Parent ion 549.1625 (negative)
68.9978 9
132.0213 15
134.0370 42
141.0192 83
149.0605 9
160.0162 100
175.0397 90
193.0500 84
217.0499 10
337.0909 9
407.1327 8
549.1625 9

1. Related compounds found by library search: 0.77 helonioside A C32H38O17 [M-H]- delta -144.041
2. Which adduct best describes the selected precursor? [M-H]-
3. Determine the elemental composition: C26H30O13
4. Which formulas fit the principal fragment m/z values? 193.0500 C10H9O4-, 175.0397 C10H7O3-, 160.0162 C9H4O3-, 141.0192 C6H5O4-, 134.0370 C8H6O2-
5. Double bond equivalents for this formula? 12
6. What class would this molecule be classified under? Phenylpropanoids and polyketides > Cinnamic acids and derivatives > Hydroxycinnamic acids and derivatives
7. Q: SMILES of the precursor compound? C=CC1C(OC2OC(CO)C(O)C(OC(=O)C=Cc3ccc(O)c(OC)c3)C2O)OC=C2C(=O)OCCC21O
8. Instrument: Orbitrap ID-X
9. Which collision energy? merged NCE 20/30/60
